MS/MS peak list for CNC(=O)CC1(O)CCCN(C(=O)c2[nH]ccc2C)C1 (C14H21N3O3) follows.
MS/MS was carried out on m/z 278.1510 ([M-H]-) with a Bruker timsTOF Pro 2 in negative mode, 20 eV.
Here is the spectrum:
**large (above 30% of base peak)** 205.0981
**medium (5-30%)** 229.0985 / 260.1410
**small (below 5%)** 203.1200 / 278.1510
